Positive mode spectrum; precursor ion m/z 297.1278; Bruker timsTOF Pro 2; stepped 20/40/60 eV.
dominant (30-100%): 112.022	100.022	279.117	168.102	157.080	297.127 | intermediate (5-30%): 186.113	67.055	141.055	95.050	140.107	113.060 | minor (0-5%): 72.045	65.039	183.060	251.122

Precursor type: [M+H]+
Precursor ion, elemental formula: C14H21N2O3S+
Assign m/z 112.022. C5H6NS+
So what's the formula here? C14H20N2O3S
Elucidated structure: CCN(CCc1nccs1)C(=O)C1CCC(C(=O)O)C1
